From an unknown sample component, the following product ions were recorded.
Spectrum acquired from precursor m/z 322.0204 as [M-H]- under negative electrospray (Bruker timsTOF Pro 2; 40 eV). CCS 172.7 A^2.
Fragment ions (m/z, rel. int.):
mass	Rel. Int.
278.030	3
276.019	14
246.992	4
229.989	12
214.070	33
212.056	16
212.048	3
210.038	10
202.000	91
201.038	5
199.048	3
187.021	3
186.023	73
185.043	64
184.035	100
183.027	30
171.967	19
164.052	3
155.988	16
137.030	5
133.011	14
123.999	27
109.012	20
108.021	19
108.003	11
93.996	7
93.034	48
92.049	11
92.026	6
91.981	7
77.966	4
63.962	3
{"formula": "C14H13NO4S2", "smiles": "CNS(=O)(=O)c1ccc(Sc2ccccc2C(=O)O)cc1"}
